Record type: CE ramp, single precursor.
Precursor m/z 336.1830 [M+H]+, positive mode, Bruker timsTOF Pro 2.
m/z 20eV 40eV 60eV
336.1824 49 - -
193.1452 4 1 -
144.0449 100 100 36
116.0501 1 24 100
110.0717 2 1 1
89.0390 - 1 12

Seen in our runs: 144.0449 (C9H6NO+) tops the low-energy scan, 116.0501 (C8H6N+) tops the high-energy scan.
FORMULA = C19H21N5O
SMILES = Cc1ccc(NC2CCN(C(=O)c3ccc4cc[nH]c4c3)CC2)nn1
